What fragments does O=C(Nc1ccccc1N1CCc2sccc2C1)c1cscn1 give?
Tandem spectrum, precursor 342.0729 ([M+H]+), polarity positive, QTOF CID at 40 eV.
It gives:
mz,intensity,formula
111.986,29,C4H2NOS+
119.061,3,C7H7N2+
129.045,2,C8H5N2+
187.033,8,C10H7N2S+
202.044,18,C10H8N3S+
214.044,100,C11H8N3S+
232.055,19,C11H10N3OS+
